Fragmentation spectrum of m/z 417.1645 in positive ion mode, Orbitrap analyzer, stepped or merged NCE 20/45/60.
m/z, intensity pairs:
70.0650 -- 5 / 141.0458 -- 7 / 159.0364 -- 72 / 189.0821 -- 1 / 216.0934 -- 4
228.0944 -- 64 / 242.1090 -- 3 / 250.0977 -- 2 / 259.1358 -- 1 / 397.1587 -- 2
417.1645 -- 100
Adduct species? [M+H]+
Which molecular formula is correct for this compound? C20H19F3N6O
Groups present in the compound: amide; benzene ring; piperazine; pyrazole; pyrimidine; aryl fluoride
Candidate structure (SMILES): Cn1cc(C(=O)N2CCN(c3ncnc(-c4ccccc4)c3F)CC2)c(C(F)F)n1
